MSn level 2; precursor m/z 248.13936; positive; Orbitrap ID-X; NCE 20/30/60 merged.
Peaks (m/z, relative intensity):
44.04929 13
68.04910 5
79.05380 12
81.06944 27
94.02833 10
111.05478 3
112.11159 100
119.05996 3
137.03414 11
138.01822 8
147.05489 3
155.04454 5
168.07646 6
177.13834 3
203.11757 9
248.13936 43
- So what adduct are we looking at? [M+H-H2O]+
- Exact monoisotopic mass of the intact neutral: 265.1426
- Which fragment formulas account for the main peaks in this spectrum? 137.03414 C6H5N2O2+, 112.11159 C7H14N+, 81.06944 C6H9+, 79.05380 C6H7+, 44.04929 C2H6N+
- Which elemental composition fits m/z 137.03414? C6H5N2O2+
- Neutral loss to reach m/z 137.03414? C7H13N
- Top-ranked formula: C13H19N3O3
- Contained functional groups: amide; alcohol
- Output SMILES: CN(CC1(O)CCCC1)C(=O)c1cc(C(N)=O)c[nH]1
